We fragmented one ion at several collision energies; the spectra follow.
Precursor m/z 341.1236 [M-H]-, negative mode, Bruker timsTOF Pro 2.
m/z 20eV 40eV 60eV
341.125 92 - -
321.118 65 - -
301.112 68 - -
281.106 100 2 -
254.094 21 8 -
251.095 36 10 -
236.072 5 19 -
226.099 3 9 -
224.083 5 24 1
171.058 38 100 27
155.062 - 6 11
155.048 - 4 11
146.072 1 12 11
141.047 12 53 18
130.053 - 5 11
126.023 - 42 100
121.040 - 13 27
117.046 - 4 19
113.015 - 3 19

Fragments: 321.118 C15H15F2N4O2-, 301.112 C15H14FN4O2-, 281.106 C15H13N4O2-, 254.094 C14H12N3O2-, 224.083 C13H10N3O-, 171.058 C7H8FN2O2-, 146.072 C8H8N3-, 130.053 C8H6N2-
Formula: C15H17F3N4O2
Smiles: O=C(NCc1nc2ccccc2[nH]1)C1COCCN1CC(F)(F)F
